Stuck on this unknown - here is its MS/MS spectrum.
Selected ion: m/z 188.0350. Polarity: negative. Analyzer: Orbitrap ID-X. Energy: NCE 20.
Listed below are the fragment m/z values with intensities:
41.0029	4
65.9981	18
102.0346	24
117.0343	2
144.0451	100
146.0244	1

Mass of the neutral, [M-H]- basis: 188.0350 + 1.0073 = 189.0423 Da
5 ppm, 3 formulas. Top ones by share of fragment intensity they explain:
C8H9F2NS -0.5 ppm, 16%
C10H7NO3 -1.7 ppm, 100%
C5H8ClN5O +2.9 ppm, 15%
Evidence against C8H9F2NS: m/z 144.0451 is matched only by C9H6NO- from C10H7NO3.
Formula C10H7NO3 matches the most product ion signal (-1.7 ppm, 8 rings plus double bonds).
Annotated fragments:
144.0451 C9H6NO-, loss of carbon dioxide (CO2)
65.9981 C3NO-, loss of C7H6O2
The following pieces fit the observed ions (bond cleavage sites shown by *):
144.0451 *c1cnoc1-c1ccccc1
65.9981 *c1cnoc1*
Pretty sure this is 5-Phenylisoxazole-4-carboxylic acid, C10H7NO3, SMILES O=C(O)c1cnoc1-c1ccccc1.
